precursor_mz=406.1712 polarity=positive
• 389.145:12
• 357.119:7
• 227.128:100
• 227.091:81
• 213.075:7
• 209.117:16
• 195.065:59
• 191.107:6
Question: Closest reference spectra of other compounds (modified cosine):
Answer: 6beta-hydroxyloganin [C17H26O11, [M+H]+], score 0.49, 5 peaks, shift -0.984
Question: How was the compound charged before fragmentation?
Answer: [M+NH4]+
Question: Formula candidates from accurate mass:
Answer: C10H23F2N8O2PS (+0.9 ppm), C17H24O10 (+1.1 ppm), C18H28O5S2 (-1.1 ppm), C12H24ClF2N6O2P (+4.8 ppm); 62 CHNOPSFCl formulas within 5 ppm
Question: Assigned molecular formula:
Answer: C17H24O10
Question: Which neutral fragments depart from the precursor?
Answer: H3N (ammonia from the adduct) to 389.145
Question: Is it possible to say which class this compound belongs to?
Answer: Lipids and lipid-like molecules > Prenol lipids > Terpene glycosides
Question: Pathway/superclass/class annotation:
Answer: Terpenoids / Monoterpenoids
Question: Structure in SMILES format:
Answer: C(O)C1OC(OC2OC=C(C(=O)OC)C3C(=O)CC(C)C23)C(O)C(O)C1O
Question: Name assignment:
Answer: Verbenalin
Question: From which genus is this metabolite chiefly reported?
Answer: Verbena
Question: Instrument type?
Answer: Orbitrap ID-X
Question: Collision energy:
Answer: NCE 15
